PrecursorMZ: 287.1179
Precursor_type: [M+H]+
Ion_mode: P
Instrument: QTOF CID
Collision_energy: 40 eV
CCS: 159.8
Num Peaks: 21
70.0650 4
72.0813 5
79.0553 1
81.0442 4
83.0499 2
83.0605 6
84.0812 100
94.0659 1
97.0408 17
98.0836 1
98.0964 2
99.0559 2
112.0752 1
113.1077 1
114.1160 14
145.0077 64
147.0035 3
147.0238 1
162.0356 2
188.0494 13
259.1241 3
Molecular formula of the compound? C11H18N4O3S
Please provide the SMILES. CC(C)C1C(=O)NCCN1S(=O)(=O)c1ccnn1C
